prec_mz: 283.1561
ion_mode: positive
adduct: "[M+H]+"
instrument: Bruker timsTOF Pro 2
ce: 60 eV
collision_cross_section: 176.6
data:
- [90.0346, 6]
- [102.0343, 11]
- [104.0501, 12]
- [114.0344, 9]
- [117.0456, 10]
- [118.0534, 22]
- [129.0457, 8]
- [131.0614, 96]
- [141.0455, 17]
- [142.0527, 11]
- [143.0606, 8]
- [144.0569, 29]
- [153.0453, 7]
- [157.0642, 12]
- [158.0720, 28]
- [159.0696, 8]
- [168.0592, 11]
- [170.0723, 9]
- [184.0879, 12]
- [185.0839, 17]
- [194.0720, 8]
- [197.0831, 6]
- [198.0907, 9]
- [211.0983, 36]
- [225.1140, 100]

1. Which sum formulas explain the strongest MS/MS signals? 225.1140 C13H13N4+, 144.0569 C8H6N3+, 118.0534 C7H6N2+
2. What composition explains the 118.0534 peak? C7H6N2+
3. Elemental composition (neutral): C16H18N4O
4. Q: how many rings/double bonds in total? 10
5. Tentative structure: CC(=O)Nc1cc(C(C)(C)C)nn1-c1ccc(C#N)cc1
